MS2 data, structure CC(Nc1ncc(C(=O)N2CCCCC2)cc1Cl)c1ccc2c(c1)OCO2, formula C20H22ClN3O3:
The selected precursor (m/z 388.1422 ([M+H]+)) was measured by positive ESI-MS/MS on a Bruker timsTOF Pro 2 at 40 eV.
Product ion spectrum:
intense, above 30% of base peak: 149.0602 [C9H9O2+]
moderate, 5-30%: 91.0545 [C7H7+] 119.0495 [C8H7O+] 240.0908 [C11H15ClN3O+]
faint, below 5%: 84.0810 [C5H10N+] 155.0010 [C6H4ClN2O+] 157.0168 [C6H6ClN2O+]
Collision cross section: 197.2
